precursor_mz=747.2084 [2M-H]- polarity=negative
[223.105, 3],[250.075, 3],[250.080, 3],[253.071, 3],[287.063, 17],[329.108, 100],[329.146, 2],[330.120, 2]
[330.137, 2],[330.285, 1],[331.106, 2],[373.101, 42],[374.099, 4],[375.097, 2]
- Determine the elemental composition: C16H23ClN2O4S
- Instrument: Bruker timsTOF Pro 2
- CE: 60 eV
- Collision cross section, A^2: 274.4
